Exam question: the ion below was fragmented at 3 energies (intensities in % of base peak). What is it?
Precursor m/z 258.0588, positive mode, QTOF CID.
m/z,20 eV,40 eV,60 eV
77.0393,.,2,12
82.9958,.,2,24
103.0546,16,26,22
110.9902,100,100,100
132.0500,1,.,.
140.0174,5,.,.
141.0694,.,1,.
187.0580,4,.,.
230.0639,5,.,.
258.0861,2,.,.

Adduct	[M+H-H2O]+
Fragments	110.9902 C5H3OS+; 103.0546 C8H7+; 82.9958 C4H3S+; 77.0393 C6H5+
Formula	C14H13NO3S
Smiles	O=C(NCC(C(=O)O)c1ccccc1)c1cccs1
